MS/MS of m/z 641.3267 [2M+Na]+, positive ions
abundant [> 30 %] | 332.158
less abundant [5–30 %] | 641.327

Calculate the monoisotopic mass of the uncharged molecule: 309.1689. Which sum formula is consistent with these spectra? C15H23N3O4. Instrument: Bruker timsTOF Pro 2. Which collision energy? 20 eV. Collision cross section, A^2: 233.3.
